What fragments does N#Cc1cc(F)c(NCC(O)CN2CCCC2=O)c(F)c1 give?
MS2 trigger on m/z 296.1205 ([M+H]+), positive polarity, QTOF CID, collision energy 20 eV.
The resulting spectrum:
SHORT (below 5%) at m/z 86.0599 [C4H8NO+].
MEDIUM (5-30%) at m/z 98.0604 [C5H8NO+]; 193.0577 [C10H7F2N2+]; 278.1090 [C14H14F2N3O+]; 296.1201 [C14H16F2N3O2+].
TALL (above 30% of base peak) at m/z 142.0870 [C7H12NO2+].
